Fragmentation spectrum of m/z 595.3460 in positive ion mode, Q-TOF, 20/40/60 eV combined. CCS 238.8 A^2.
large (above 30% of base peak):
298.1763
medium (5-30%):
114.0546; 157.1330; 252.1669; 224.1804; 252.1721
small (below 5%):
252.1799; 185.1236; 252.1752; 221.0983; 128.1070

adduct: [2M+H]+
formula: C14H23N3O4
smiles: O=C1CN(C(=O)C2CCC(C(=O)O)N2)CCN1CC(C)C
